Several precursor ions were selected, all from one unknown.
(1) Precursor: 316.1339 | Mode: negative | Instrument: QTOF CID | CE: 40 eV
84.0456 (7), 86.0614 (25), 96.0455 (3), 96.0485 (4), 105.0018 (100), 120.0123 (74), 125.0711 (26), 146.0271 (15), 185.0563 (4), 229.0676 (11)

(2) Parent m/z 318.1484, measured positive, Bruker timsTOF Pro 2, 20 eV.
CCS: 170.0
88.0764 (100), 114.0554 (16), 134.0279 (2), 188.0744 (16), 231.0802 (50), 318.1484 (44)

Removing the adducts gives 317.1412 from 316.1339 as [M-H]-; 317.1411 from 318.1484 as [M+H]+.
Question: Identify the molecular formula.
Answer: C13H23N3O4S
Question: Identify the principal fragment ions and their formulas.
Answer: from the [M-H]- precursor, 146.0271 C5H8NO2S-; 125.0711 C6H9N2O-; 120.0123 C3H6NO2S-; 105.0018 C3H5O2S-; 86.0614 C4H8NO-
Question: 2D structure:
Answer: O=C(NC1CCCN(S(=O)(=O)C2CC2)C1)N1CCOCC1
